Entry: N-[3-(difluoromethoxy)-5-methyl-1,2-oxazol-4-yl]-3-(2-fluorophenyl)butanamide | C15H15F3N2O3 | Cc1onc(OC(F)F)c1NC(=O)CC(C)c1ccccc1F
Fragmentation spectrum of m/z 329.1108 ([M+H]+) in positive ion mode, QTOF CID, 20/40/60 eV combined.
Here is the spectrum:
strong (>30%): 103.055 [C8H7+] 123.061
medium (5-30%): 77.039 [C6H5+] 109.045 309.105 [C15H15F2N2O3+]
weak (<5%): 125.035 [C5H5N2O2+] 137.077 [C9H10F+] 139.051 165.071 [C10H10FO+] 329.111 [C15H16F3N2O3+]
